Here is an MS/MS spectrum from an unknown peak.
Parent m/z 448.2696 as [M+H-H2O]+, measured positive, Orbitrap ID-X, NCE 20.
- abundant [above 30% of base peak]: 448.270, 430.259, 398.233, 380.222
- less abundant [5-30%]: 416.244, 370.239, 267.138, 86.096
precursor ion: C25H38NO6+
neutral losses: H2O (water) to 430.259; CH4O (methanol) to 416.244
formula: C25H39NO7
smiles: COC1CC(=O)C23C(=O)NC(CC(C)C)C2C(C)=C(C)C(OO)C3C=C(C)CCC(O)C1O
